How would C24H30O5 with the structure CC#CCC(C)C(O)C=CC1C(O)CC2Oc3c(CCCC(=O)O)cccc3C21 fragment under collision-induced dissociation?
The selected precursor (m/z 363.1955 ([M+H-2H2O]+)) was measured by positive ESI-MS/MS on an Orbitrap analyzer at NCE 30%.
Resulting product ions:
105.0697 209
119.0851 246
145.1008 965
147.0804 246
157.1007 553
159.1161 351
183.1164 412
199.0748 336
217.0857 999
291.1381 188
